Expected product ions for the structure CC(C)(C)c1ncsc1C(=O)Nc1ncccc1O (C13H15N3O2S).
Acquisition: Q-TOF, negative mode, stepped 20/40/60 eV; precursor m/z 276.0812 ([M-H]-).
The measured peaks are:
mz,intensity
97.0109,3
98.0194,10
113.0435,48
135.0202,100
140.0535,7
276.0818,30
Collision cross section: 163.2
